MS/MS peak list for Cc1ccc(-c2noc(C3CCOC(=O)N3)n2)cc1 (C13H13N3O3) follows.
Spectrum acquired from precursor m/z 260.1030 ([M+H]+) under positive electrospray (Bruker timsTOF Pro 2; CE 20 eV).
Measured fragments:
strong (>30%): 100.0398 [C4H6NO2+] 133.0764 [C8H9N2+] 159.0557 [C9H7N2O+]
medium (5-30%): 91.0547 [C7H7+] 173.1081 [C11H13N2+] 188.0825 [C10H10N3O+] 242.0928 [C13H12N3O2+]
weak (<5%): 84.0449 [C4H6NO+] 106.0656 131.0609 [C8H7N2+] 146.0968 161.0713 [C9H9N2O+] 214.0620 [C11H8N3O2+] 214.0983 [C12H12N3O+] 232.1086 [C12H14N3O2+] 260.1031 [C13H14N3O3+]
CCS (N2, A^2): 229.8
